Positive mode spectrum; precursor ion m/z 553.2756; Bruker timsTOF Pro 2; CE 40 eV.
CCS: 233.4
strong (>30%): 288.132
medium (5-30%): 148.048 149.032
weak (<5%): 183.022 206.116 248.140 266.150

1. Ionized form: [2M+Na]+
2. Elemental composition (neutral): C13H19N3O3
3. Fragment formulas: 288.132 C13H19N3NaO3+, 148.048 C5H7N3NaO+
4. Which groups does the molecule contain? carboxylic acid, amide, pyrazole
5. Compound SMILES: C1CCC(CC(=O)O)(NC(=O)c2cc(C)[nH]n2)CC1
6. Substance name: 2-[1-(5-methyl-1H-pyrazole-3-amido)cyclohexyl]acetic acid
